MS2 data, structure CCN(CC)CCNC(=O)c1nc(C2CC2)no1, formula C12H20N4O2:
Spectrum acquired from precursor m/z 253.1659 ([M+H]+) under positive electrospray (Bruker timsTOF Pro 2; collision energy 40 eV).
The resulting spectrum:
m/z	相対強度 (%)	帰属
70.0295	2.5	C3H4NO+
72.0813	26.2	C4H10N+
86.0971	7.3	C5H12N+
87.0557	5.2
87.0922	8.4	C4H11N2+
94.0291	2.0	C5H4NO+
97.0401	21.4	C4H5N2O+
97.0768	2.5	C5H9N2+
100.1126	90.3	C6H14N+
109.0402	11.9	C5H5N2O+
115.0870	100.0	C5H11N2O+
143.1183	75.8	C7H15N2O+
Ion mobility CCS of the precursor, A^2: 164.2
